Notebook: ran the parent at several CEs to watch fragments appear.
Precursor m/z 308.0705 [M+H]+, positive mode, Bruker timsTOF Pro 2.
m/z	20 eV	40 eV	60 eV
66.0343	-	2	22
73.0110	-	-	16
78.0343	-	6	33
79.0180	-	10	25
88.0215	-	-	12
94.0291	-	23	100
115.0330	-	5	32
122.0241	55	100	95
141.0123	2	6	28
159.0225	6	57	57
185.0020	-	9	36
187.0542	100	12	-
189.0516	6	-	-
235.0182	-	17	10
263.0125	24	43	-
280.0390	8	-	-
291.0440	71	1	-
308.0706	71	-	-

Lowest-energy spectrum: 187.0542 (C7H11N2O2S+) on top. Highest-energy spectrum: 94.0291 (C5H4NO+) on top.
- Formula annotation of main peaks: 291.0440 C13H11N2O4S+; 263.0125 C11H7N2O4S+; 187.0542 C7H11N2O2S+; 185.0020 C6H5N2O3S+; 159.0225 C5H7N2O2S+; 141.0123 C5H5N2OS+; 122.0241 C6H4NO2+; 115.0330 C4H7N2S+
- Which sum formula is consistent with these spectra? C13H13N3O4S
- Structure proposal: CCOC(=O)c1sc(NC(=O)c2ccc(=O)[nH]c2)nc1C
